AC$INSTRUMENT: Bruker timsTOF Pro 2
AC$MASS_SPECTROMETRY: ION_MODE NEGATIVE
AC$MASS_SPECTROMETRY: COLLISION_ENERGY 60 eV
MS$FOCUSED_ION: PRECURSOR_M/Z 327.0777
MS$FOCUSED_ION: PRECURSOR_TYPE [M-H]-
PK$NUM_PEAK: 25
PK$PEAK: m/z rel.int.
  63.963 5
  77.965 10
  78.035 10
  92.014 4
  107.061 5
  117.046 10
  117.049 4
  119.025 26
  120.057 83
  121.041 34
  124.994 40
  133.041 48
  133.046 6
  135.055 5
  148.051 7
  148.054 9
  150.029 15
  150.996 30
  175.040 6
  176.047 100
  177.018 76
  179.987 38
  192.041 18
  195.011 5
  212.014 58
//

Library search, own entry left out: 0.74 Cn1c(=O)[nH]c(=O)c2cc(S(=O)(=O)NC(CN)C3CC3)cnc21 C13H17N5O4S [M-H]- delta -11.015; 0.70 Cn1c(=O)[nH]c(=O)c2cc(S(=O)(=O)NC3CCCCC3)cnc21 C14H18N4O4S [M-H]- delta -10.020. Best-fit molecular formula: C12H16N4O5S. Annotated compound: N-[(2R)-1-hydroxybutan-2-yl]-1-methyl-2,4-dioxo-1H,2H,3H,4H-pyrido[2,3-d]pyrimidine-6-sulfonamide. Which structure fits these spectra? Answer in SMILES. CCC(CO)NS(=O)(=O)c1cnc2c(c1)c(=O)[nH]c(=O)n2C.
